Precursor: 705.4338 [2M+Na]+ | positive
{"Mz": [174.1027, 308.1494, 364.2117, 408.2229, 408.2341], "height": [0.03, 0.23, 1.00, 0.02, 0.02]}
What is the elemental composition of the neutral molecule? C19H27N5O. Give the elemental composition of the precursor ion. C38H54N10NaO2+. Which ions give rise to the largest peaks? 364.2117 C19H27N5NaO+; 308.1494 C17H18N5O+; 174.1027 C10H12N3+. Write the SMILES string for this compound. CC(C)(C)n1nc(C(=O)N2CCCC2Cn2cccn2)cc1C1CC1. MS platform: Bruker timsTOF Pro 2. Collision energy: 60 eV. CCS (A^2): 272.6.
